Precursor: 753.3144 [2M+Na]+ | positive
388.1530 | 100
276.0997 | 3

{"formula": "C22H23NO4", "fragments": "388.1530 C22H23NNaO4+", "smiles": "O=C(COC(=O)C1(O)CCCC1)N1c2ccccc2CCc2ccccc21", "instrument": "Bruker timsTOF Pro 2", "collision_energy": "stepped 20/40/60 eV", "ccs": "270.8"}
